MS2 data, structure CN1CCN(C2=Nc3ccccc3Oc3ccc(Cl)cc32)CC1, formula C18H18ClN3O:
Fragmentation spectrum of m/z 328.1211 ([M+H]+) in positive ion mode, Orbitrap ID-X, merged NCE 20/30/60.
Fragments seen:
s [over 30%]: 84.081 [C5H10N+] 193.053 [C10H10ClN2+] 271.064 [C15H12ClN2O+] 328.122 [C18H19ClN3O+] | m [5 to 30%]: 42.034 [C2H4N+] 58.065 [C3H8N+] 228.022 [C13H7ClNO+] 297.080 [C17H14ClN2O+] | w [up to 5%]: 200.027 [C12H7ClN+] 235.087 [C15H11N2O+]
